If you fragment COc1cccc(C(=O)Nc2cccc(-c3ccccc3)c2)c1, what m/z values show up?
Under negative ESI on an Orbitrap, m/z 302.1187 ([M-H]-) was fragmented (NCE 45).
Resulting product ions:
[302.119 53] C20H16NO2-
[287.095 41] C19H13NO2-
[286.087 13] C19H12NO2-
[194.060 4] C13H8NO-
[108.021 24]
[95.013 15]
[93.034 4] C6H5O-
[92.026 100] C6H4O-
[82.005 9]
[41.998 22] CNO-
